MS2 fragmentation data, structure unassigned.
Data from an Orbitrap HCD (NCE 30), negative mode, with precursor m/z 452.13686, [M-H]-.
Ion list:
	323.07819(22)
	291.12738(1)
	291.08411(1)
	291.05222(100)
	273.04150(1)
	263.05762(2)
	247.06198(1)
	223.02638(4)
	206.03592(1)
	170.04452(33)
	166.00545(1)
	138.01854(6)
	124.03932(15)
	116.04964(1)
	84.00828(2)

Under [M-H]-, neutral M equals 452.13686 + 1.0073 = 453.1441 Da.
formula_candidates=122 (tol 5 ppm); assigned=C24H24ClN3O4; error=-3.1 ppm; rdbe=14
Here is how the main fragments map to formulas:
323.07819 C15H16ClN2O4-, loss of C9H7N
291.05222 C14H12ClN2O3-, loss of C10H11NO
170.04452 C7H8NO4-, loss of C17H15ClN2
124.03932 C6H6NO2-, loss of C18H17ClN2O2
For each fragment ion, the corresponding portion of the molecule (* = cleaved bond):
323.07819 *C(NC(=O)C1CC(=O)N(Cc2ccc(Cl)cc2)C1)C(=O)OC
291.05222 *C(=O)C(*)NC(=O)C1CC(=O)N(Cc2ccc(Cl)cc2)C1
124.03932 *CN1CC(C(*)=O)CC1=O
Record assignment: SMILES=O=C(NC(Cc1c[nH]c2ccccc12)C(=O)OC)C1CC(=O)N(Cc2ccc(Cl)cc2)C1; formula=C24H24ClN3O4
Chemical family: Hybrid peptides
